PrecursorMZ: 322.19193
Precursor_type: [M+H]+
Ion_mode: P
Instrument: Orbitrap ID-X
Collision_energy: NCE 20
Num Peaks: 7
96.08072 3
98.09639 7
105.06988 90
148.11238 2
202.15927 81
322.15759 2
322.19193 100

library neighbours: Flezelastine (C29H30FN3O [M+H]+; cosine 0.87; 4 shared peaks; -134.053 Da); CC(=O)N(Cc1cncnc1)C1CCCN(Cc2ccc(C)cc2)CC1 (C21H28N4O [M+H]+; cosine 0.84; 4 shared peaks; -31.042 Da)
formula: C20H23N3O
fragments: 202.15927 C14H20N+, 105.06988 C8H9+, 98.09639 C6H12N+
smiles: Cc1ccccc1CN1CCCC(COc2cc(C#N)ccn2)C1
